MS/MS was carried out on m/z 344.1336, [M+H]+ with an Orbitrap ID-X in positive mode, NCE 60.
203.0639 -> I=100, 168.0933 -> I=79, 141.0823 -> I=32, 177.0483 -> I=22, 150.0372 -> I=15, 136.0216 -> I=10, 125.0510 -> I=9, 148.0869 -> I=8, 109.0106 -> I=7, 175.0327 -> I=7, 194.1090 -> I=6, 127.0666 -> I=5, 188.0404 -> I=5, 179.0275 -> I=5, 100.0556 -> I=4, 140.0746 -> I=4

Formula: C17H18FN5S
Groups: benzene ring, piperazine, thiazole, pyrimidine, aryl fluoride
Smiles: Cc1nc(C)c(F)c(N2CCN(c3nc4ccccc4s3)CC2)n1
Name: 2-[4-(5-fluoro-2,6-dimethylpyrimidin-4-yl)piperazin-1-yl]-1,3-benzothiazole
